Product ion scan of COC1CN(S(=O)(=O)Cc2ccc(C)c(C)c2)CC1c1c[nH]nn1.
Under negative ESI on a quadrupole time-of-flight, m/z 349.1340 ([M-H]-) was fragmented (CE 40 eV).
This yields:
[
167.0939   100.0
135.0678   17.1
108.0570   6.2
107.0490   2.9
]
